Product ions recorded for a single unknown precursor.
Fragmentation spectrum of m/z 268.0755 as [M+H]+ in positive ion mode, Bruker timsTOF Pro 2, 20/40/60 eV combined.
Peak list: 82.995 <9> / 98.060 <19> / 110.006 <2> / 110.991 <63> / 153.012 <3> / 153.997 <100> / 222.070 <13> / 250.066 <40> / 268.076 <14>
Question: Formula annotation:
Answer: C11H13N3O3S
Question: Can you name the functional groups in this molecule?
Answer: amide; lactam; thiophene
Question: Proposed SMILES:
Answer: CN1CCC(NC(=O)c2ccc(C(N)=O)s2)C1=O
Question: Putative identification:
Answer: N2-(1-methyl-2-oxopyrrolidin-3-yl)thiophene-2,5-dicarboxamide
